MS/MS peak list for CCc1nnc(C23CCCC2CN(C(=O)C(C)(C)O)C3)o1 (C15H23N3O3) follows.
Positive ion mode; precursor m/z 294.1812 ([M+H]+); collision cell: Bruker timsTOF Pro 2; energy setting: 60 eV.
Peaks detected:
Strong, 30-100% | 77.038, 79.054 [C6H7+], 81.071 [C6H9+], 91.055 [C7H7+], 94.065 [C6H8N+], 95.050 [C6H7O+], 108.081 [C7H10N+], 109.065, 110.097 [C7H12N+], 165.102 [C9H13N2O+], 179.119 [C10H15N2O+]
Medium, 5-30% | 80.050 [C5H6N+], 95.060 [C5H7N2+], 99.056 [C4H7N2O+], 122.097 [C8H12N+], 125.071 [C6H9N2O+], 150.128 [C10H16N+], 151.087 [C8H11N2O+], 152.118 [C8H14N3+]
Collision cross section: 167.5
